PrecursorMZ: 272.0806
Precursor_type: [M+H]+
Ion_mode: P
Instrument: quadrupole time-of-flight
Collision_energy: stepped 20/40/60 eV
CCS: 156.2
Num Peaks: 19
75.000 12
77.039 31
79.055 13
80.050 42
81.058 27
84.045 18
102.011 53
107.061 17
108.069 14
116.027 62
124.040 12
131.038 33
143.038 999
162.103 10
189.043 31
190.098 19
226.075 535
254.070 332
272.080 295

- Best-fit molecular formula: C11H14ClN3O3
- Write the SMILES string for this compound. Cc1nn(CC(=O)NC2(C(=O)O)CC2)c(C)c1Cl
